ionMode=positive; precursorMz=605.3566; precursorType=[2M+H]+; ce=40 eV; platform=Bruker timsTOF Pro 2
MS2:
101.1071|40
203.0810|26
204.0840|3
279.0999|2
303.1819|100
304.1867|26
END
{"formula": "C16H22N4O2", "smiles": "CC1CNCCN1C(=O)CCCc1ccc2[nH]c(=O)[nH]c2c1", "name": "5-[4-(2-methylpiperazin-1-yl)-4-oxobutyl]-2,3-dihydro-1H-1,3-benzodiazol-2-one"}
